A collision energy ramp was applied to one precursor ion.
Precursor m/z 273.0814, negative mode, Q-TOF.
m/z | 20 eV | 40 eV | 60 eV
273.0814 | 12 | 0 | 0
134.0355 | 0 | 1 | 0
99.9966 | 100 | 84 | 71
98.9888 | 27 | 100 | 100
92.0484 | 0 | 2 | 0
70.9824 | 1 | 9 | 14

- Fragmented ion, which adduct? [M-H]-
- Identify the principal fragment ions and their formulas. 99.9966 C2H2N3S-
- Assigned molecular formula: C13H14N4OS
- Can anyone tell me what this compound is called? 1-phenyl-3-(4H-1,2,4-triazol-3-ylsulfanyl)piperidin-2-one
- Give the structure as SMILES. [nH]1cnnc1SC1CCCN(c2ccccc2)C1=O
